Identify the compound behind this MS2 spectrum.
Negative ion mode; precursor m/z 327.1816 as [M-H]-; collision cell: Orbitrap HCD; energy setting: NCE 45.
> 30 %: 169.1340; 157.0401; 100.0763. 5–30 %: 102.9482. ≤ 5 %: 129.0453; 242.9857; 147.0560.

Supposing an [M-H]- ion, M works out to 327.1816 + 1.0073 = 328.1889 Da.
With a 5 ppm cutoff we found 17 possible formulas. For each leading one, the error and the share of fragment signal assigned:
C13H24F4N4O +0.8 ppm, 64%
C10H28N6O4S -1.2 ppm, 64%
C11H21FN10O +1.5 ppm, 68%
C18H24N4O2 -3.2 ppm, 93%
C11H29N4O5P +4.0 ppm, 64%
best_formula=C18H24N4O2 ppm_error=-3.2 rdbe=9
My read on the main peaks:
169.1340 C9H17N2O-, loss of C9H6N2O
157.0401 C9H5N2O-, loss of C9H18N2O
147.0560 C8H7N2O-, loss of C10H16N2O
129.0453 C8H5N2-, loss of C10H18N2O2
100.0763 C5H10NO-, loss of C13H13N3O
Assign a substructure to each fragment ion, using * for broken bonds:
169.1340 *N1CCCC(C(=O)NCCC)C1
157.0401 *C(=O)Cc1ccc2cn[nH]c2c1
129.0453 *Cc1ccc2cn[nH]c2c1
100.0763 *C(*)C(=O)NCCC
The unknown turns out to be 1-[2-(1H-indazol-6-yl)acetyl]-N-propylpiperidine-3-carboxamide; its formula is C18H24N4O2 and its SMILES is CCCNC(=O)C1CCCN(C(=O)Cc2ccc3cn[nH]c3c2)C1.
Note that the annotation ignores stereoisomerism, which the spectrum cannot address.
